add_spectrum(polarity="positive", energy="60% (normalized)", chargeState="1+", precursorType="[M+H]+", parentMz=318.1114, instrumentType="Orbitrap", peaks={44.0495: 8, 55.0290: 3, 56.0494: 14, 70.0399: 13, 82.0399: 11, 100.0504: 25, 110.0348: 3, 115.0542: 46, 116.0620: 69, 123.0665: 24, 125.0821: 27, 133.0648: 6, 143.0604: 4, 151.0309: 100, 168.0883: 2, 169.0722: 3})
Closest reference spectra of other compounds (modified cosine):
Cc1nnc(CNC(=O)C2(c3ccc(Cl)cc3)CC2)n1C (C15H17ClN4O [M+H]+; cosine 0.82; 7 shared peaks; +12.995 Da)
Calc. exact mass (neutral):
317.1043
Formulas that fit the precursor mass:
C14H16N5O2P (-0.1 ppm), C15H16ClN5O (-0.7 ppm), C13H12FN7O2 (+1.5 ppm), C12H22ClF2NO2S (+4.2 ppm); 28 CHNOPSFCl formulas within 5 ppm
Provide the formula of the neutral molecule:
C15H16ClN5O
SMILES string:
O=C(NC1CCc2c(Cl)cccc21)N1CCn2cnnc2C1
